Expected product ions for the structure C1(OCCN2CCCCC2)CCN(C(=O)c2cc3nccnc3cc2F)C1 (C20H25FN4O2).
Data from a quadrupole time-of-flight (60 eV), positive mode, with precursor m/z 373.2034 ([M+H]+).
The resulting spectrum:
244.0894,3.9 = C13H11FN3O+ | 175.0310,100.0 = C9H4FN2O+ | 147.0365,48.3 = C8H4FN2+ | 120.0251,12.2
112.1131,42.8 = C7H14N+ | 84.0814,6.9 = C5H10N+
